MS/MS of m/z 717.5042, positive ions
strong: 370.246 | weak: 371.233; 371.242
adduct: [2M+Na]+
formula: C20H33N3O2
fragments: 370.246 C20H33N3NaO2+
rdbe: 6
instrument: Bruker timsTOF Pro 2
collision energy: 40 eV
ccs: 271.3
